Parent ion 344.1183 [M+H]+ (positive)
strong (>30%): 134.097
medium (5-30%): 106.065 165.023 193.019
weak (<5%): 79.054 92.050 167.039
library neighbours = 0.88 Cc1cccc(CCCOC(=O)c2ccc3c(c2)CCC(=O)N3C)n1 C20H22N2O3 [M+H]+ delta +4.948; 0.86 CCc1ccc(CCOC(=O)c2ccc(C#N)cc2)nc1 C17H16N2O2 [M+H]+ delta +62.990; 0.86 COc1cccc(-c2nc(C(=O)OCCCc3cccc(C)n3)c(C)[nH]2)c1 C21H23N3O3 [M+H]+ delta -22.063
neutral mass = 343.1103
candidate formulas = C16H14F5N3 (+0.7 ppm), C10H16F3N5O5 (+2.0 ppm), C16H17N5O2S (+2.1 ppm), C10H20Cl2FN7O (+5.8 ppm); 73 CHNOPSFCl formulas within 10 ppm
formula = C16H17N5O2S
fragments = 193.019 C7H5N4OS+, 165.023 C6H5N4S+, 134.097 C9H12N+, 106.065 C7H8N+
smiles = Cc1cccc(CCCOC(=O)c2sc(-c3nnc[nH]3)nc2C)n1
instrument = Bruker timsTOF Pro 2
collision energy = 40 eV
ccs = 183.8
